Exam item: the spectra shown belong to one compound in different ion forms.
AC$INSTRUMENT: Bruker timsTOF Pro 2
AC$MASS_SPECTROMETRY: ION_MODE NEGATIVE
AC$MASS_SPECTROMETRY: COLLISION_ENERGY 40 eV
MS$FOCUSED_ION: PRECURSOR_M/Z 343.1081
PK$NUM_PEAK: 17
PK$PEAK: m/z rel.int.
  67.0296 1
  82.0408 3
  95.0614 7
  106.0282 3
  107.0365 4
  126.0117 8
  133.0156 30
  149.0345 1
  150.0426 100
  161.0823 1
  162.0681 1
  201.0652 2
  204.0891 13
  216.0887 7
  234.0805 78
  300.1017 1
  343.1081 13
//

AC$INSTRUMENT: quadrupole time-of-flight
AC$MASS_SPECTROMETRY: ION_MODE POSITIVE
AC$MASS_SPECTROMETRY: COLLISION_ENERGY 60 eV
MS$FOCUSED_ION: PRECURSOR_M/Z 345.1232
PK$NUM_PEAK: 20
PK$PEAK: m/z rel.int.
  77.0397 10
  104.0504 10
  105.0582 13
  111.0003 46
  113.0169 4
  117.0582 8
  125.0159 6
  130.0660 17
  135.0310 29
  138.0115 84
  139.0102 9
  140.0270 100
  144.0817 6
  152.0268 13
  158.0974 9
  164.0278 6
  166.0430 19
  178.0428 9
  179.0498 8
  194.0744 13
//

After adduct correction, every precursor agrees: 344.1154 from 343.1081 as [M-H]-; 344.1159 from 345.1232 as [M+H]+.
Suggest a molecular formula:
C16H17ClN6O
Product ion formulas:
from the [M-H]- precursor, 216.0887 C10H10N5O-; 204.0891 C9H10N5O-; 150.0426 C5H4N5O-; 133.0156 C5HN4O-; 126.0117 C6H5ClN-
Assigned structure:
O=c1nc(NC2CCN(c3ccc(Cl)cc3)CC2)[nH]c2[nH]ncc12
